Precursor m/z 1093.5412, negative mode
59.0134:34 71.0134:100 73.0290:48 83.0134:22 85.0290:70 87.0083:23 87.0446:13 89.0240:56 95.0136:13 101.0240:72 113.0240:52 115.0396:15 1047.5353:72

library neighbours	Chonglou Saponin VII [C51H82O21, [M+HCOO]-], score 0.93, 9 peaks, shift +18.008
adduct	[M+HCOO]-
neutral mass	1048.5454
formula	C51H84O22
class	Steroidal glycosides
np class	Terpenoids > Steroids > Furostane steroids
groups	alcohol, glycoside, steroid-type tetracycle
name	Protodioscin
smiles	CC(CCC1(O)OC2CC3C4CC=C5CC(OC6OC(CO)C(OC7OC(C)C(O)C(O)C7O)C(O)C6OC6OC(C)C(O)C(O)C6O)CCC5(C)C4CCC3(C)C2C1C)COC1OC(CO)C(O)C(O)C1O
reported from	Tribulus terrestris, Trigonella foenum-graecum, Asparagus officinalis, Dioscorea collettii and others
instrument	Orbitrap ID-X
collision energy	NCE 15/20/60 merged
